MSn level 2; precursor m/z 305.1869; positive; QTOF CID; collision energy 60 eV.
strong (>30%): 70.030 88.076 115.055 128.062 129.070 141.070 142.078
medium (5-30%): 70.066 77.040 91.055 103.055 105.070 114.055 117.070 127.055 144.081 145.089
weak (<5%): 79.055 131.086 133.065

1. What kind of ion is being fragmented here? [M+H]+
2. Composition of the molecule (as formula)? C17H24N2O3
3. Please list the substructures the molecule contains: urea, benzene ring, morpholine
4. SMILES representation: c1cccc2c1C(CC)(CNC(=O)N1CCOCC1)OCC2
